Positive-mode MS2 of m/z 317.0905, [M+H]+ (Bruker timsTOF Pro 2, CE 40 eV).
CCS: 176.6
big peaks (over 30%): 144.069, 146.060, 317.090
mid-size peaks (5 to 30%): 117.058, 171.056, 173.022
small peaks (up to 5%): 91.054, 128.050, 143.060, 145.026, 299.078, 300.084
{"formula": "C17H11F3N2O", "smiles": "O=C(Nc1cccc2cnccc12)c1cccc(C(F)(F)F)c1"}
